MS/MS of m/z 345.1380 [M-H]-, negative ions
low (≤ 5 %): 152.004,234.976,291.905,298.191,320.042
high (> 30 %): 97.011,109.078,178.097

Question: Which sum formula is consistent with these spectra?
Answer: C17H22N4O2S
Question: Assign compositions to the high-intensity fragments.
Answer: 178.097 C9H12N3O-, 109.078 C6H9N2-, 97.011 C5H5S-
Question: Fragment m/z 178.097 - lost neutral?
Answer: C8H9NOS
Question: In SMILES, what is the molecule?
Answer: Cc1ccc(C(=O)N2CCN(C(=O)c3cc(C(C)C)[nH]n3)CC2)s1
Question: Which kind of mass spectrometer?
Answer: Bruker timsTOF Pro 2
Question: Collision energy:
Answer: 40 eV
Question: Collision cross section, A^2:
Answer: 217.9
